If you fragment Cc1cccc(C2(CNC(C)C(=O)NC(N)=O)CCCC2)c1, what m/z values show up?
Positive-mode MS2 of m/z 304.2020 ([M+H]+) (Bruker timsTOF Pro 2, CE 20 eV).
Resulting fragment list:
81.0697	67
105.0702	539
115.0507	196
173.1330	397
216.1749	198
261.1967	190
287.1757	999
304.2023	131
